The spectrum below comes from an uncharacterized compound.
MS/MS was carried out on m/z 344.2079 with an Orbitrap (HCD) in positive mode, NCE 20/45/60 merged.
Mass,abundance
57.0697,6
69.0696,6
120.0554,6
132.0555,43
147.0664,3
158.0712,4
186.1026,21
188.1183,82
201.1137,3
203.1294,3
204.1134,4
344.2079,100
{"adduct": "[M+H]+", "formula": "C18H25N5O2", "smiles": "c1cc(N2CCCCC2)ncc1-c1noc(CNC(=O)C(C)(C)C)n1"}
